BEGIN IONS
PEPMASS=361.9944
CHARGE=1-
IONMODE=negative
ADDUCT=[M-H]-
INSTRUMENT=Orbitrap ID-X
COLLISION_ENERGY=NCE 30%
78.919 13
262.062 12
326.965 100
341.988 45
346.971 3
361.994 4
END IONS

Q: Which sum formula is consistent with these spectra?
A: C15H11BrFN3O2
Q: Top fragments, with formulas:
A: 346.971 C14H7BrFN3O2-, 341.988 C15H9BrN3O2-, 326.965 C14H6BrN3O2-, 262.062 C15H8N3O2-, 78.919 Br-
Q: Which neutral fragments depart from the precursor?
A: CH3 (a methyl radical) to 346.971, FH (hydrogen fluoride) to 341.988
Q: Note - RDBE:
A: 11
Q: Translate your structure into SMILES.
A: COc1cc2c(Nc3ccc(Br)cc3F)ncnc2cc1O
